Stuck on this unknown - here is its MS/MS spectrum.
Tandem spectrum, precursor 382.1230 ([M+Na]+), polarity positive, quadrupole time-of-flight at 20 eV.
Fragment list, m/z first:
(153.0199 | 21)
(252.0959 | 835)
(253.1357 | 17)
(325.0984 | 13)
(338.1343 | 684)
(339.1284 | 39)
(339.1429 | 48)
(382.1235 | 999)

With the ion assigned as [M+Na]+, the free molecule has mass 382.1230 - 22.9892 = 359.1338.
Mass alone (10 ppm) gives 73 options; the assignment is C17H20F3NO4, error -1.8 ppm, RDBE 7.
Which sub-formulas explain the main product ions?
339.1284 C17H19F2NO4+, loss of FHNa
338.1343 C16H20F3NNaO2+, loss of carbon dioxide (CO2)
252.0959 C12H14F3NNa+, loss of C5H6O4
Substructure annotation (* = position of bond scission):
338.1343 *C(C)(OC)C(=O)NC1CCCC1c1ccccc1C(F)(F)F
252.0959 *NC1CCCC1c1ccccc1C(F)(F)F
Everything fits COC(C)(C(=O)O)C(=O)NC1CCCC1c1ccccc1C(F)(F)F, a C17H20F3NO4 molecule.
